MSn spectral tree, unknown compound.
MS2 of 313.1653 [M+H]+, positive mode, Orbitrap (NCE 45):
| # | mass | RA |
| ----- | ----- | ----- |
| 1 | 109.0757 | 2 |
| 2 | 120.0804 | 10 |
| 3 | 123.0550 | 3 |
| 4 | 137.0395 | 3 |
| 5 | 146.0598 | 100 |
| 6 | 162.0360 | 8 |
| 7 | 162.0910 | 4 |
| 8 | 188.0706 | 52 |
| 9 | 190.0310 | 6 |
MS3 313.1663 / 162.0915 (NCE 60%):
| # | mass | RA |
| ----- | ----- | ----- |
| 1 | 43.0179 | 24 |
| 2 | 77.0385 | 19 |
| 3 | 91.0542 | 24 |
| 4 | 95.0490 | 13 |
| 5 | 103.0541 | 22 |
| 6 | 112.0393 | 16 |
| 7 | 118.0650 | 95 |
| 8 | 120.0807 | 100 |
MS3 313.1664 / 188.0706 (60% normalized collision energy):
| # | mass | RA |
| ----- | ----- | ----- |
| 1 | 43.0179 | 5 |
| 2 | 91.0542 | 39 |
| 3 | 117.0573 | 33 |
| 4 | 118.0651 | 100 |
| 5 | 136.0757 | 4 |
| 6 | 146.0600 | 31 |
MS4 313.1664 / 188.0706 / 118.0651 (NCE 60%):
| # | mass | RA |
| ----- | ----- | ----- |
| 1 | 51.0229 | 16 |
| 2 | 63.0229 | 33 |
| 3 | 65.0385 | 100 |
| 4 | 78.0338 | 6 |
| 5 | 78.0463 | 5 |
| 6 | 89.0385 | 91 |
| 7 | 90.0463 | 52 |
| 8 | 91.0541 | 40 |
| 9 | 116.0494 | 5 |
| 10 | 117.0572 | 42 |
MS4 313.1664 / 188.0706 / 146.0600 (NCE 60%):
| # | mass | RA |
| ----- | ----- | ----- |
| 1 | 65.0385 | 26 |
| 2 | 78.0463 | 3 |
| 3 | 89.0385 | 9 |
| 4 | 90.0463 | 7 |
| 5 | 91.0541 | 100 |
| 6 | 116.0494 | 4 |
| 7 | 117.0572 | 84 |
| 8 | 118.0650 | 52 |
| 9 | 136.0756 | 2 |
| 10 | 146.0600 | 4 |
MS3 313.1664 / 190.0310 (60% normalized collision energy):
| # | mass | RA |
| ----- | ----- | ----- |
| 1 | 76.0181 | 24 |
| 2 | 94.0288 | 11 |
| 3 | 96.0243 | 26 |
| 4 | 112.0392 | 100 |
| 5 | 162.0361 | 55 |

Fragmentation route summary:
C17H21N4O2+, minus C7H9N3O gives C10H12NO+
C17H21N4O2+, minus C6H11N3 gives C11H10NO2+, minus C3H2O2 gives C8H8N+
C17H21N4O2+, minus C6H11N3 gives C11H10NO2+, minus C2H2O gives C9H8NO+
1. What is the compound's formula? C17H20N4O2
2. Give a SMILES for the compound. CCc1nn(C)cc1NC(=O)c1ccc2c(c1)CCN2C(C)=O
